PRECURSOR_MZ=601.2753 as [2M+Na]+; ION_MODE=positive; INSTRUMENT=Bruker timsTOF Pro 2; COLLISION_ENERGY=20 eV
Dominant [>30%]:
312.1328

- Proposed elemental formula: C15H19N3O3
- DBE: 8
